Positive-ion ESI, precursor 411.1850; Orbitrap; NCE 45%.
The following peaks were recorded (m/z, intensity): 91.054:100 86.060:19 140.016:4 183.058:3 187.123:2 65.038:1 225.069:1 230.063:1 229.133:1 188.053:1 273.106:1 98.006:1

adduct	[M+H]+
formula	C22H26N4O2S
smiles	Cc1c(C2COCCN2C(=O)CCc2cncs2)c(C)nn1Cc1ccccc1
